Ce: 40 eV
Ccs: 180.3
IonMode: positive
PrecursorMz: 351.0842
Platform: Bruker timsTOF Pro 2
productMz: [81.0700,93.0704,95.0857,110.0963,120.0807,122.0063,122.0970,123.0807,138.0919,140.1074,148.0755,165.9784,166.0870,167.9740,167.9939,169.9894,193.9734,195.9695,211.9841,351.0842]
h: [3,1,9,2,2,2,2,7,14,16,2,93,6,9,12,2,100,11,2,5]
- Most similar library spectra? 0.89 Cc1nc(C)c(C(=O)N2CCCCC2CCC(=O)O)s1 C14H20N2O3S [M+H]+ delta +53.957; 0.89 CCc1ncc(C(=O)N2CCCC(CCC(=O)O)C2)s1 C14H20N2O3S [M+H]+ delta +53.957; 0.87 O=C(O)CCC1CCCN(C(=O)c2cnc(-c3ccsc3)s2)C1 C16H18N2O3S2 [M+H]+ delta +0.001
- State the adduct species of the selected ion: [M+H]+
- Which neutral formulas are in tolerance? C16H18N2O3S2 (+3.0 ppm), C18H14ClF3N2 (-8.1 ppm), C21H18OS2 (-8.5 ppm); 126 CHNOPSFCl formulas within 10 ppm
- Formula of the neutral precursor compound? C16H18N2O3S2
- Can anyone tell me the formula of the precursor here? C16H19N2O3S2+
- Assign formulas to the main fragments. 193.9734 C8H4NOS2+; 165.9784 C7H4NS2+; 140.1074 C8H14NO+
- What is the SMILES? O=C(O)CCC1CCCCN1C(=O)c1cnc(-c2cccs2)s1
